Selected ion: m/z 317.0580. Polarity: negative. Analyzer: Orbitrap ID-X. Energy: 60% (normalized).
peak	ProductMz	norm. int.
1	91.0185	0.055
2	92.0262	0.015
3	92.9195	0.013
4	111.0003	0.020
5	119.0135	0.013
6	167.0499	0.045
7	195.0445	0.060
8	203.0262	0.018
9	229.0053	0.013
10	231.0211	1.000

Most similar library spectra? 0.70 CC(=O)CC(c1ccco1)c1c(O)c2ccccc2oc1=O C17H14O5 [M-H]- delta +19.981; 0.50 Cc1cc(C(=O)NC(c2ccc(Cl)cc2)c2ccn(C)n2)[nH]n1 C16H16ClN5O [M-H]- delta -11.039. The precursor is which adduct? [M-H]-. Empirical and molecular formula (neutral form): C17H15ClO4. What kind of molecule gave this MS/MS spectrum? Benzenoids > Benzene and substituted derivatives > Benzophenones. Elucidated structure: CC(C)(Oc1ccc(C(=O)c2ccc(Cl)cc2)cc1)C(=O)O. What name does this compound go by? Fenofibric acid.
